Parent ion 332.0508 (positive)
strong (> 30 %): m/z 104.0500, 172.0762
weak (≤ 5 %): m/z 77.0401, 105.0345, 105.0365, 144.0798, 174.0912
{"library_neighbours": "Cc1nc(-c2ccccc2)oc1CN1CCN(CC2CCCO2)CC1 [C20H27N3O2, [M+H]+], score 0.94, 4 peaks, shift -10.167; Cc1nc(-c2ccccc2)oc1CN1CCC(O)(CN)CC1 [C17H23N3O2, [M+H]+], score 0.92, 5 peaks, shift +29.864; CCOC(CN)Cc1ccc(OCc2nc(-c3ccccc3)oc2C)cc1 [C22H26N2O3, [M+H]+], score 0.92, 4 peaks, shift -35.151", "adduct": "[M+H]+", "formula": "C17H14ClNO2S", "fragments": "172.0762 C11H10NO+", "groups": "benzene ring; aryl chloride", "smiles": "Cc1oc(-c2ccccc2)nc1CS(=O)c1cccc(Cl)c1", "instrument": "Bruker timsTOF Pro 2", "collision_energy": "stepped 20/40/60 eV", "ccs": "169.3"}
